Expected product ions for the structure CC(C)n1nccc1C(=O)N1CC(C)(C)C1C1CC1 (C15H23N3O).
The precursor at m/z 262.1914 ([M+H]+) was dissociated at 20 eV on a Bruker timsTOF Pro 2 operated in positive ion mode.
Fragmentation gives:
strong (>30%): 95.0245 124.0510
medium (5-30%): 109.1020 112.0510 152.0824 166.0979 220.1448 262.1918
weak (<5%): 126.1282 137.0714
